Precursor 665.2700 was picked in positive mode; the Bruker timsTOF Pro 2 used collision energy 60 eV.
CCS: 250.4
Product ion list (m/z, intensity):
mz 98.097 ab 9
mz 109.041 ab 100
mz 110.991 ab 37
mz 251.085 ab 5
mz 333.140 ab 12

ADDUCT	[2M+H]+
FORMULA	C16H20N4O2S
SMILES	Cn1cc(C(=O)NCC2CCN(C(=O)c3ccsc3)CC2)cn1
